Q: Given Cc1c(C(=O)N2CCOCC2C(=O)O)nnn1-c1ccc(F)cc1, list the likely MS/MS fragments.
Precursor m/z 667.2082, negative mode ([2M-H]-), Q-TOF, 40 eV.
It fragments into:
| m/z | rel. int. | ion |
|---|---|---|
| 333.1000 | 100 | C15H14FN4O4- |
| 176.0624 | 29 | C9H7FN3- |
| 220.0526 | 9 |  |
| 148.0564 | 4 |  |
